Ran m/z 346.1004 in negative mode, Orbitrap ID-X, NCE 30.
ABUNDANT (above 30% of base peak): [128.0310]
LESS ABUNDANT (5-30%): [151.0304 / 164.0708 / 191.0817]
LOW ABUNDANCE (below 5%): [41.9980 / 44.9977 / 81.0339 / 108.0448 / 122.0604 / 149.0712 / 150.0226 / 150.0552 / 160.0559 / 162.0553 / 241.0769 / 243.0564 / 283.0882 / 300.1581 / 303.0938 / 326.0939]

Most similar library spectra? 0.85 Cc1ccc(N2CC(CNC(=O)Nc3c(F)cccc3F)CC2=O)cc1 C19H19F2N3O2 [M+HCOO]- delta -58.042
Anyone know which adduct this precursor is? [M-H]-
Calculate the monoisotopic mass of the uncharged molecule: 347.1081
Candidate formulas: C17H15F2N3O3 (-1.4 ppm), C8H17F3N7O3P (-1.7 ppm), C8H23ClN7O2PS (+4.8 ppm); 45 CHNOPSFCl formulas within 5 ppm
Molecular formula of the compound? C17H15F2N3O3
Which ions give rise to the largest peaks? 191.0817 C10H11N2O2-, 164.0708 C9H10NO2-, 128.0310 C6H4F2N-
Substructure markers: 41.9980 = cyanate
What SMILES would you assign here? Fc1cccc(F)c1NC(=O)NCc1ccc(-c2c(C)noc2C)o1
